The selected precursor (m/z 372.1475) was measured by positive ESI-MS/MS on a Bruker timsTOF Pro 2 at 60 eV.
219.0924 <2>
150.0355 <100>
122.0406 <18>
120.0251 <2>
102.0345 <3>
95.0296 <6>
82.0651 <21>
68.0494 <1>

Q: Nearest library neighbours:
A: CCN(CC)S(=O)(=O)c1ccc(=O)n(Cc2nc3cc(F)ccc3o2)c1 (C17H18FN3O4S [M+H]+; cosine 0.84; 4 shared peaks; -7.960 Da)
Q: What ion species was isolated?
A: [M+H]+
Q: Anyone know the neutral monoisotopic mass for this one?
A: 371.1394
Q: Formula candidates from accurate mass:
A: C11H24ClFN7O2P (+0.2 ppm), C18H18FN5O3 (+2.3 ppm), C15H22FN5O3S (-6.8 ppm); 76 CHNOPSFCl formulas within 10 ppm
Q: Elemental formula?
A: C18H18FN5O3
Q: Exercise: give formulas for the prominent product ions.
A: 150.0355 C8H5FNO+, 122.0406 C7H5FN+, 82.0651 C5H8N+
Q: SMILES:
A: O=C(NC1CC1)c1noc(C2CCCN2Cc2nc3cc(F)ccc3o2)n1
